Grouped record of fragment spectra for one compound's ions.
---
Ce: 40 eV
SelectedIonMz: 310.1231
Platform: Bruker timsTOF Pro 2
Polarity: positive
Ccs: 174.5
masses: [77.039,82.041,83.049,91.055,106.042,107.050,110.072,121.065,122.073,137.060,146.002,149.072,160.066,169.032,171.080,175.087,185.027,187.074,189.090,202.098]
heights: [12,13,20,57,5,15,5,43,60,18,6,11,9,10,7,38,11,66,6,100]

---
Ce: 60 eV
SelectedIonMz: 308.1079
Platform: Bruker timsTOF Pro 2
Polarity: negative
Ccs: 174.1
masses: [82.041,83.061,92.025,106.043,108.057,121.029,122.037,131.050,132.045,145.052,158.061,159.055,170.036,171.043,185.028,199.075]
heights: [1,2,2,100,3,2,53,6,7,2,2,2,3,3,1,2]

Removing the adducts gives 309.1158 from 310.1231 as [M+H]+; 309.1152 from 308.1079 as [M-H]-.
Question: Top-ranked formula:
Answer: C14H19N3O3S
Question: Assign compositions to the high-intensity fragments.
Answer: from the [M+H]+ precursor, 121.065 C8H9O+, 107.050 C7H7O+, 91.055 C7H7+, 82.041 C3H4N3+, 77.039 C6H5+
Question: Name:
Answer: 4-methoxy-3-methyl-N-[1-(propan-2-yl)-1H-pyrazol-5-yl]benzene-1-sulfonamide
Question: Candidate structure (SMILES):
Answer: COc1ccc(S(=O)(=O)Nc2ccnn2C(C)C)cc1C
